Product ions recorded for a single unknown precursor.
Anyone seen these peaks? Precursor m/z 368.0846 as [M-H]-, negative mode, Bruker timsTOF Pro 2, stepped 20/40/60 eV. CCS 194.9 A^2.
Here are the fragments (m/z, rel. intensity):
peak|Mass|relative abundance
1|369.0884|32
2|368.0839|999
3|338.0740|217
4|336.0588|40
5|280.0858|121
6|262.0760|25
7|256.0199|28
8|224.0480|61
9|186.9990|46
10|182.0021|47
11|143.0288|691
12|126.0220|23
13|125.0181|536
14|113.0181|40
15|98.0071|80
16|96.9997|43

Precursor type [M-H]-; M(neutral) = 368.0846 + 1.0073 = 369.0919 Da.
Elemental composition C16H20ClN3O3S (+1.3 ppm, RDBE 8), picked from 132 formulas within 10 ppm.
Annotated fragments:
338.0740 C15H17ClN3O2S-, loss of formaldehyde (CH2O)
224.0480 C11H11ClNO2-, loss of C5H8N2OS
143.0288 C5H7N2OS-, loss of C11H12ClNO2
125.0181 C5H5N2S-, loss of C11H14ClNO3
98.0071 C4H4NS-, loss of C12H15ClN2O3
Fragmentation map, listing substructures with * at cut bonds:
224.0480 *C(C)C(=O)Nc1cc(C)c(Cl)cc1OC
143.0288 *Sc1ncc(CO)n1C
125.0181 *Cc1cnc(S*)n1C
The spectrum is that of N-(4-chloro-2-methoxy-5-methylphenyl)-2-{[5-(hydroxymethyl)-1-methyl-1H-imidazol-2-yl]sulfanyl}propanamide, C16H20ClN3O3S, SMILES C(=O)(Nc1cc(C)c(Cl)cc1OC)C(C)Sc1ncc(CO)n1C.
